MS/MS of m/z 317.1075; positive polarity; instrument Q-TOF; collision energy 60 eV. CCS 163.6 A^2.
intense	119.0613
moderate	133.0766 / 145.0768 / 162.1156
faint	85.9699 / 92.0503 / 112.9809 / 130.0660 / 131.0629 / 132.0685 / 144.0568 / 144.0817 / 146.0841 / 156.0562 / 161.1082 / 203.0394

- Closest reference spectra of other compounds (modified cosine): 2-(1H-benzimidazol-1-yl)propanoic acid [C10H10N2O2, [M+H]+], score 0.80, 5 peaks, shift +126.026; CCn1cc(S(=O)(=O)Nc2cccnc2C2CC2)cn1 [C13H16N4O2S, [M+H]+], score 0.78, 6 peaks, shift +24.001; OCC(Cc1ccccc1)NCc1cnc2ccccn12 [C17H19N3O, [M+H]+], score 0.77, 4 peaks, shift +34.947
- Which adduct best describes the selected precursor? [M+H]+
- Uncharged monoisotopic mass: 316.0994
- Formula: C15H16N4O2S
- Label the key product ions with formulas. 162.1156 C10H14N2+; 145.0768 C9H9N2+; 133.0766 C8H9N2+; 130.0660 C9H8N+; 119.0613 C7H7N2+
- Equivalents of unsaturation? 10
- Top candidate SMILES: CC(=O)N1CC(C)CN(C(=O)c2cnsn2)c2ccccc21
